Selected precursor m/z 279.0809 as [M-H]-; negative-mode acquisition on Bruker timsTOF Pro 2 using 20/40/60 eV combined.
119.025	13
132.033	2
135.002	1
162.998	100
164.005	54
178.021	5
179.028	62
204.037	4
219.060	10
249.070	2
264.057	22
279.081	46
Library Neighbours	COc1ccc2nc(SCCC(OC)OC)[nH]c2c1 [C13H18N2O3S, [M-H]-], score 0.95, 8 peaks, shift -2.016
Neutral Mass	280.0882
Candidate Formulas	C13H16N2O3S (0.0 ppm), C11H10F2N6O (-0.9 ppm), C13H13F5O (-1.7 ppm); 35 CHNOPSFCl formulas within 10 ppm
Formula	C13H16N2O3S
Fragments	179.028 C8H7N2OS-, 164.005 C7H4N2OS-, 162.998 C7H3N2OS-
Groups	methoxy; thioether; benzene ring; imidazole
Smiles	COc1ccc2nc(SCC3COCOC3)[nH]c2c1
